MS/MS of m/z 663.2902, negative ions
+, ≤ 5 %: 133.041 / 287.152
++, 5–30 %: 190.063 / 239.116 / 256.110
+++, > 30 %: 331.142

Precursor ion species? [2M-H]-. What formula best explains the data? C16H20N4O4. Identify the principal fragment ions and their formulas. 256.110 C14H14N3O2-; 239.116 C10H15N4O3-; 190.063 C9H8N3O2-; 133.041 C7H5N2O-. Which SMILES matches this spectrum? COC(=O)N1CCC(NCc2nc(-c3cccc(O)c3)no2)CC1. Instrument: Bruker timsTOF Pro 2. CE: stepped 20/40/60 eV. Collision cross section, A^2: 254.3.
